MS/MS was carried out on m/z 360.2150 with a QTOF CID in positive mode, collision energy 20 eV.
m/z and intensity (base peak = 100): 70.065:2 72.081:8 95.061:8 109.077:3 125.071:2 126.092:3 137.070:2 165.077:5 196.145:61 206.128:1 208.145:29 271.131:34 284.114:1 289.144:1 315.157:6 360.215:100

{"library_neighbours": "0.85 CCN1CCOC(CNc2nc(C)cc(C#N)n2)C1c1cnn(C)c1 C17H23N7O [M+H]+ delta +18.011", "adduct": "[M+H]+", "formula": "C17H25N7O2", "smiles": "CCN1CCOC(CNc2ccc(C(=O)NC)nn2)C1c1cnn(C)c1"}
